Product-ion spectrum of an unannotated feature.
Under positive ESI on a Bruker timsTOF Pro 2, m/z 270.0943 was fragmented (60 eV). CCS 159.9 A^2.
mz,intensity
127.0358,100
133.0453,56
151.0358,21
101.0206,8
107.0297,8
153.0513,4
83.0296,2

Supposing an [M+H]+ ion, M works out to 270.0943 - 1.0073 = 269.0870 Da.
Formula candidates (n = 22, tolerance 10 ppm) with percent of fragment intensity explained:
C8H19N3O3S2 +0.9 ppm, 96%
C13H13F2NO3 +2.5 ppm, 100%
C11H10F3N5 -6.7 ppm, 100%
The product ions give C13H13F2NO3 and C11H10F3N5 the same support; formula: C13H13F2NO3 (+2.5 ppm, RDBE 7).
Observed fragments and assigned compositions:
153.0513 C9H7F2+, loss of C4H7NO3
151.0358 C9H5F2+, loss of C4H9NO3
133.0453 C9H6F+, loss of C4H8FNO3
127.0358 C7H5F2+, loss of C6H9NO3
107.0297 C7H4F+, loss of C6H10FNO3
Substructures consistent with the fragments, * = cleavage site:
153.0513 *C1CC1c1cc(F)ccc1F
151.0358 *C1CC1c1cc(F)ccc1F
127.0358 *C(*)c1cc(F)ccc1F
Solution: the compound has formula C13H13F2NO3 and SMILES O=C(O)CCNC(=O)C1CC1c1cc(F)ccc1F.
